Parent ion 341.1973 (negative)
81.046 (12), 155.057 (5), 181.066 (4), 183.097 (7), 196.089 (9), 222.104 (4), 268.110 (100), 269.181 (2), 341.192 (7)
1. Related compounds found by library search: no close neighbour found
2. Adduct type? [M-H]-
3. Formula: C19H26N4O2
4. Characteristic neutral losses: C4H11N (diethylamine) to 268.110
5. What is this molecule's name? N,N-diethyl-2-[(1-ethyl-3-methyl-1H-pyrazol-5-yl)formamido]-2-phenylacetamide
6. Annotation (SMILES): n1(CC)nc(C)cc1C(=O)NC(C(=O)N(CC)CC)c1ccccc1
7. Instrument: Bruker timsTOF Pro 2
8. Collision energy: 20/40/60 eV combined
9. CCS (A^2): 187.8
